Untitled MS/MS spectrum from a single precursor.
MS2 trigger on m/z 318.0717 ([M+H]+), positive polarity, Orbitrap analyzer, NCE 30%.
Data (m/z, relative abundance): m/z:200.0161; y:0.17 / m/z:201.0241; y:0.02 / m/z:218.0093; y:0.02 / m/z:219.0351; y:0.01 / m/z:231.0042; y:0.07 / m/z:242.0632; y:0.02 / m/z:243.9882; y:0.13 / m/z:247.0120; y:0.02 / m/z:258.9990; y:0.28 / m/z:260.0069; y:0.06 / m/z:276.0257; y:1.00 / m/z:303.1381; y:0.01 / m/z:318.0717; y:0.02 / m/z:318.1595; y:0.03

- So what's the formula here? C15H15N3OS2
- SMILES: c1c(-c2ccccc2)sc2nc(SC(C)C)n(N)c(=O)c12
